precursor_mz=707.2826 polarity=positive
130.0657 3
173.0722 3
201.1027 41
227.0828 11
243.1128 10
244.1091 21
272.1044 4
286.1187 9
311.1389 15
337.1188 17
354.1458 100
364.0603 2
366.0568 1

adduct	[2M+H]+
formula	C19H19N3O4
fragments	354.1458 C19H20N3O4+; 337.1188 C19H17N2O4+; 311.1389 C18H19N2O3+; 286.1187 C15H16N3O3+; 244.1091 C13H14N3O2+; 243.1128 C14H15N2O2+; 227.0828 C13H11N2O2+; 201.1027 C12H13N2O+
diagnostic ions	130.0657 = indolylmethyl (quinolinium)
smiles	NC(=O)c1cn(CC(=O)N2CCOCC2c2ccco2)c2ccccc12
name	1-{2-[3-(furan-2-yl)morpholin-4-yl]-2-oxoethyl}-1H-indole-3-carboxamide
instrument	Bruker timsTOF Pro 2
collision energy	40 eV
ccs	257.4
